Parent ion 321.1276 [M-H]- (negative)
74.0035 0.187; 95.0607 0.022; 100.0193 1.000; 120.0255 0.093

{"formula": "C17H15FN6", "groups": "nitrile, benzene ring, pyrazole, aryl fluoride", "smiles": "Cc1cc(C)n(-c2cncc(NCc3ccc(C#N)cc3F)n2)n1", "instrument": "Bruker timsTOF Pro 2", "collision_energy": "60 eV", "ccs": "178.4"}
